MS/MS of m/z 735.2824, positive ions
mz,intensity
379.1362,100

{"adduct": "[2M+Na]+", "formula": "C16H19F3N4O2", "instrument": "Bruker timsTOF Pro 2", "collision_energy": "stepped 20/40/60 eV", "ccs": "258.8"}
